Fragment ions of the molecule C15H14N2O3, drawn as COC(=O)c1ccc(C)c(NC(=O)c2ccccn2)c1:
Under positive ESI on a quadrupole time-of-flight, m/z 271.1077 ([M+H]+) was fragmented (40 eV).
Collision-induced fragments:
#mass;rel_int
78.0342;1000
89.0389;29
91.0548;30
106.0294;47
117.0339;28
119.0499;22
121.0656;62
149.0600;30
156.0814;45
166.0661;20
183.0932;22
184.0765;41
192.0688;29
193.0765;158
194.0840;147
211.0866;67
221.0718;63
239.0823;77
